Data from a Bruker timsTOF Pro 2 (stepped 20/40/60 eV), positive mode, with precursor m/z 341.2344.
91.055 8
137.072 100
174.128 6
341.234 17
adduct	[M+H]+
neutral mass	340.2263
formula	C20H28N4O
fragments	174.128 C12H16N+; 137.072 C7H9N2O+; 91.055 C7H7+
rdbe	9
groups	amide; tertiary amine; benzene ring; piperidine; pyrazole
name	N-(1-benzylpiperidin-4-yl)-N,1,3,5-tetramethyl-1H-pyrazole-4-carboxamide
smiles	Cc1nn(C)c(C)c1C(=O)N(C)C1CCN(Cc2ccccc2)CC1
